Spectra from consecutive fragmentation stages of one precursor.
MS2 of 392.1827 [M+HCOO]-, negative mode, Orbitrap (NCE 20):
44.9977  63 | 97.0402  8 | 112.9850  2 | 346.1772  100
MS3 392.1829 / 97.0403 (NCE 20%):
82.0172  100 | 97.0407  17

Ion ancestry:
C19H26N3O6-, minus C15H21NO5 gives C4H5N2O-
formula	C18H25N3O4
smiles	CCCCOc1ccc(C(C)NC(=O)c2cc(=O)[nH]n2C)cc1OC
